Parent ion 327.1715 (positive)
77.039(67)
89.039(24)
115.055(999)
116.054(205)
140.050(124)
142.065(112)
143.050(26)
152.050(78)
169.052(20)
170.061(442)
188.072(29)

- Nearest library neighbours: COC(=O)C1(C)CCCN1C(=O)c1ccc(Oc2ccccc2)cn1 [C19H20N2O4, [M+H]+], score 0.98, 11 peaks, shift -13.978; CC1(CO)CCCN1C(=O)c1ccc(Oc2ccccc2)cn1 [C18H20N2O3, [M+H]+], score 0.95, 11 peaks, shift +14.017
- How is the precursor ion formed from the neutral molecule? [M+H]+
- What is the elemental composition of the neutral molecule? C19H22N2O3
- Label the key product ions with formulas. 170.061 C11H8NO+, 152.050 C11H6N+, 142.065 C10H8N+, 140.050 C10H6N+, 77.039 C6H5+
- Determine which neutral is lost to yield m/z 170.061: C8H15NO2
- RDBE: 10
- Give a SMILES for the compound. CC(NC(=O)c1ccc(Oc2ccccc2)cn1)C1CCOCC1
- Instrument: Bruker timsTOF Pro 2
- Collision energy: 60 eV
- CCS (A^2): 184.7
